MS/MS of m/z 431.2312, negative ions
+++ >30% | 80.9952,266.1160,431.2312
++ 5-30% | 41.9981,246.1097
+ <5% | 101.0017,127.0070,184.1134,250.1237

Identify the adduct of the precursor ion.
[M-H]-
Which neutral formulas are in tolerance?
C15H32N10O3S (+1.2 ppm), C20H37FN4OS2 (-1.9 ppm), C14H34ClFN8O4 (+2.1 ppm), C22H32F4N2O2 (-3.5 ppm), C25H37ClN2S (+4.3 ppm); 49 CHNOPSFCl formulas within 5 ppm
Elemental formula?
C22H32F4N2O2
What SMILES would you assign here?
CC(NC(=O)C(F)(F)C(F)(F)C(=O)NC(C)C1CC2CCC1C2)C1CC2CCC1C2
Which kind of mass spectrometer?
Orbitrap ID-X, MSn scans merged into one pseudo-MS2
Which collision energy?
merged NCE 20/30/40/60
